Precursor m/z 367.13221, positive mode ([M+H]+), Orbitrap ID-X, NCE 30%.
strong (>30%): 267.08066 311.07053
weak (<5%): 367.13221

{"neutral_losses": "C4H8 (butene) to 311.07053; C5H8O2 (a Boc group, as isobutene + CO2) to 267.08066", "formula": "C17H20ClFN4O2", "smiles": "C1CN(c2ncnc3c(F)cc(Cl)cc23)CCN1C(=O)OC(C)(C)C", "name": "tert-Butyl 4-(6-chloro-8-fluoroquinazolin-4-yl)piperazine-1-carboxylate"}
